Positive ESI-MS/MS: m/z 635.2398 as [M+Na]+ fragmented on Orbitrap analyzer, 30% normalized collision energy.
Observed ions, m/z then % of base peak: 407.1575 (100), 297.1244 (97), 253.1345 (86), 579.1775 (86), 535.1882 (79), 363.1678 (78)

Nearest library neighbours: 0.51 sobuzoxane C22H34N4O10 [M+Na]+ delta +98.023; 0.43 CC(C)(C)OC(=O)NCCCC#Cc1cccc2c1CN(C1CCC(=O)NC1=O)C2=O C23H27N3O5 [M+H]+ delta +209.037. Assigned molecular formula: C32H40N2O8S. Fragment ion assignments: 579.1775 C28H32N2NaO8S+; 535.1882 C27H32N2NaO6S+; 363.1678 C20H24N2NaO3+. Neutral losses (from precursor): C4H8 (butene) to 579.1775, C5H8O2 (a Boc group, as isobutene + CO2) to 535.1882. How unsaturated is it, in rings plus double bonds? 14. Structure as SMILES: Cc1ccc(S(=O)(=O)OCCOCCOCCOc2ccc(C=Cc3ccc(N(C)C(=O)OC(C)(C)C)cc3)cn2)cc1.
